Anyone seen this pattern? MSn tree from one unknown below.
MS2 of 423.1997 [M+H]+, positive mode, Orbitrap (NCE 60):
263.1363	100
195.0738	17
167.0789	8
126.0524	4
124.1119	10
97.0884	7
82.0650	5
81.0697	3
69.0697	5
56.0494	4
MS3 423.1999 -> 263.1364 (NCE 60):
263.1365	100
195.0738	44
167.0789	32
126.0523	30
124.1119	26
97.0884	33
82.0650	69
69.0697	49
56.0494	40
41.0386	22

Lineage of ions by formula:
C21H26F3N4O2+ -(C9H8N2O)-> C12H18F3N2O+
Q: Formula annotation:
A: C21H25F3N4O2
Q: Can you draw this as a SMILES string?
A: Cc1nc2ccccc2c(=O)n1CC1CCN(C2CCN(CC(F)(F)F)C2=O)CC1
